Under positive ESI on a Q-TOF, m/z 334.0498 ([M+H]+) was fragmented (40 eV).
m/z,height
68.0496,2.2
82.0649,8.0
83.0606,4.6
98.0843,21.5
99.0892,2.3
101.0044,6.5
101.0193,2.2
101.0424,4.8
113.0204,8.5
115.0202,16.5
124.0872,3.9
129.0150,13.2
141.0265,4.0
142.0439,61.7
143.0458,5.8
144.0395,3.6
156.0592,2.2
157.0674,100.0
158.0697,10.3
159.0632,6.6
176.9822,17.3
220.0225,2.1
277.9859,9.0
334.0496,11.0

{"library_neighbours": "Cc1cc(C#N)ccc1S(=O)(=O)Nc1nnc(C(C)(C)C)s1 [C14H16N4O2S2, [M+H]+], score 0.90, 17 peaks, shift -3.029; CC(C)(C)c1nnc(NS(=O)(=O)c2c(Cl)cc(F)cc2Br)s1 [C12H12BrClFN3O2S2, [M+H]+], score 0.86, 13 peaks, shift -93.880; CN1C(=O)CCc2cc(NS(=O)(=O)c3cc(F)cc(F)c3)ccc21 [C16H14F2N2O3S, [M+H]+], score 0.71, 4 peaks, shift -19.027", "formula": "C12H13F2N3O2S2", "fragments": "277.9859 C8H6F2N3O2S2+, 142.0439 C5H8N3S+", "smiles": "CC(C)(C)c1nnc(NS(=O)(=O)c2c(F)cccc2F)s1"}
